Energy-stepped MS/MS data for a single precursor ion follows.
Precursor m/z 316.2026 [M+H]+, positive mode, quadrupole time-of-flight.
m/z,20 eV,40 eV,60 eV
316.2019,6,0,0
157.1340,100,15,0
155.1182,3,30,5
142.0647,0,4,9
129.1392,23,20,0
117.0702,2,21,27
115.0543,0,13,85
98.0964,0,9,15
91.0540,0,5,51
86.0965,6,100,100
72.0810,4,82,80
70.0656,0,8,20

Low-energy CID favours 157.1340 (C8H17N2O+), whereas high-energy CID favours 86.0965 (C5H12N+).
FRAGMENTS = 157.1340 C8H17N2O+; 155.1182 C8H15N2O+; 129.1392 C7H17N2+; 117.0702 C9H9+; 115.0543 C9H7+; 98.0964 C6H12N+; 91.0540 C7H7+; 86.0965 C5H12N+
FORMULA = C18H25N3O2
NAME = N-({bicyclo[4.2.0]octa-1,3,5-trien-7-yl}methyl)-3-oxo-4-propyl-1,4-diazepane-1-carboxamide
SMILES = CCCN1CCCN(C(=O)NCC2Cc3ccccc32)CC1=O
